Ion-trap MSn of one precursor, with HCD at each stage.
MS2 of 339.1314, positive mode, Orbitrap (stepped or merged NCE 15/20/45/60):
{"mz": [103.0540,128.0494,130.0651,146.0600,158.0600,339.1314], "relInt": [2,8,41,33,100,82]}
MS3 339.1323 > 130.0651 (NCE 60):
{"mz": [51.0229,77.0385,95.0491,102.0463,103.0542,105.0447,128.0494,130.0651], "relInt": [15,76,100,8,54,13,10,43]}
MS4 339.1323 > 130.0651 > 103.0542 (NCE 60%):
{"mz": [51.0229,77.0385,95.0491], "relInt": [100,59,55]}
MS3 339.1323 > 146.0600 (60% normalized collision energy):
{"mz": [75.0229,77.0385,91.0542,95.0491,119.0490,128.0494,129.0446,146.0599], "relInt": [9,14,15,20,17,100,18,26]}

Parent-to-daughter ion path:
C17H18F3N2O2+ -(C8H10F3NO2)-> C9H8N+ -(CHN)-> C8H7+
{"adduct": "[M+H]+", "formula": "C17H17F3N2O2", "smiles": "O=C(c1cnc2ccccc2c1)N1CCCC(O)(C(F)(F)F)CC1", "name": "1-(quinoline-3-carbonyl)-4-(trifluoromethyl)azepan-4-ol"}
